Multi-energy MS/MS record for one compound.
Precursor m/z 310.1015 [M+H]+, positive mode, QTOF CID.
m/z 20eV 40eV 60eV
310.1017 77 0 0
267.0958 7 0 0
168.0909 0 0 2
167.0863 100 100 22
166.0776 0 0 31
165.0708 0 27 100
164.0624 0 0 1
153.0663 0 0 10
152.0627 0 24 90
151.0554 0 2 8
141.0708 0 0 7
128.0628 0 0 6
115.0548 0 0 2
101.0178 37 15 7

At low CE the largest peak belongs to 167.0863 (C13H11+); by high CE, 165.0708 (C13H9+) is largest.
Which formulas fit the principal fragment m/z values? 167.0863 C13H11+; 165.0708 C13H9+; 101.0178 C3H5N2S+. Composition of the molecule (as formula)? C17H15N3OS. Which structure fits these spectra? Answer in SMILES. Cc1nnsc1C(=O)NC(c1ccccc1)c1ccccc1.
